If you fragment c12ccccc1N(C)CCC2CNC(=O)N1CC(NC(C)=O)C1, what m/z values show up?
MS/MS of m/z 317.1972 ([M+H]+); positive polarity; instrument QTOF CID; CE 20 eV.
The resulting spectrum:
203.1186(1.00) / 115.0870(0.96) / 141.0661(0.16) / 160.1125(0.12) / 317.1966(0.07) / 177.1384(0.07)
CCS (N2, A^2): 169.9
